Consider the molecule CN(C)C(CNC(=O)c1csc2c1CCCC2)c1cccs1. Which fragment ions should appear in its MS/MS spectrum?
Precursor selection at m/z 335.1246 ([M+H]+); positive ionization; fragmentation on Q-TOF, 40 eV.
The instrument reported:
134.006, 2; 137.042, 5; 165.037, 100; 167.034, 5
Collision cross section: 182.1
